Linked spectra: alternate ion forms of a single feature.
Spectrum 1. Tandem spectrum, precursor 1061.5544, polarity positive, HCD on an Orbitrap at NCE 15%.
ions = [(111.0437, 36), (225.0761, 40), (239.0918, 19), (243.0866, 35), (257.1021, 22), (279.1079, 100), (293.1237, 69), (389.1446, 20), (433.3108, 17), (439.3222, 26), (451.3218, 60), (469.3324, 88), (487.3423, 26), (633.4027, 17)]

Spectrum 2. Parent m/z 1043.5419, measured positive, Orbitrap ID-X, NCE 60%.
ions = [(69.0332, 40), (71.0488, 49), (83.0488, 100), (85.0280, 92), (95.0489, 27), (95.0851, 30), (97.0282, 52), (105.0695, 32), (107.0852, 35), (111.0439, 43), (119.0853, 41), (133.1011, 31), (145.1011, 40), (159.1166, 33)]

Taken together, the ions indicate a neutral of 1060.5471 from 1061.5544 as [M+H]+, 1060.5452 from 1043.5419 as [M+H-H2O]+.
Predicted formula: C52H84O22. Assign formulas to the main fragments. from the [M+H]+ precursor, 469.3324 C30H45O4+; 451.3218 C30H43O3+; 293.1237 C12H21O8+; 279.1079 C11H19O8+; 111.0437 C6H7O2+. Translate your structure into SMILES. CC1OC(OC2C(O)COC(OC3C(C)OC(OC4C(OC(=O)C56CCC(C)(C)CC5C5=CCC7C8(C)CC(O)C(O)C(C)(CO)C8C(O)CC7(C)C5(C)CC6)OCC(O)C4O)C(O)C3O)C2O)C(O)C(O)C1O.
